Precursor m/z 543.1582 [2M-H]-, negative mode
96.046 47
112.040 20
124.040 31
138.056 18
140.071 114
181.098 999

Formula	C11H16N2O4S
Fragments	181.098 C9H13N2O2-, 140.071 C7H10NO2-, 124.040 C6H6NO2-, 96.046 C5H6NO-
Groups	carboxylic acid, amide, lactam, thioether
Smiles	CN1CC(C(=O)NC2(C(=O)O)CCSC2)CC1=O
Instrument	Bruker timsTOF Pro 2
Collision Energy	60 eV
Ccs	229.0
